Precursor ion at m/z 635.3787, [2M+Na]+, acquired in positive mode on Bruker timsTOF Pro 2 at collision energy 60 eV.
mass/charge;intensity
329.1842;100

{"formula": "C17H26N2O3", "precursor_ion": "C34H52N4NaO6+", "fragments": "329.1842 C17H26N2NaO3+"}
